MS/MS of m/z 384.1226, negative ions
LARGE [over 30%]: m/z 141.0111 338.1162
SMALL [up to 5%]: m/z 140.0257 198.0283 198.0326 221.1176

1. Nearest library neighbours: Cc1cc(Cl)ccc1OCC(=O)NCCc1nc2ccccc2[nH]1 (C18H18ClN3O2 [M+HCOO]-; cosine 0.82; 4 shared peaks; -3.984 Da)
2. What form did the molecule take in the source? [M+HCOO]-
3. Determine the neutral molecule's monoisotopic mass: 339.1237
4. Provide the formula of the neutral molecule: C17H22ClNO4
5. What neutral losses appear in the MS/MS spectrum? CH2O2 (formic acid from the adduct) to 338.1162
6. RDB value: 7
7. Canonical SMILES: Cc1cc(Cl)ccc1OCC(=O)NC1CC(O)C12CCOCC2
8. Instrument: Bruker timsTOF Pro 2
9. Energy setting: stepped 20/40/60 eV
10. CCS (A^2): 188.8
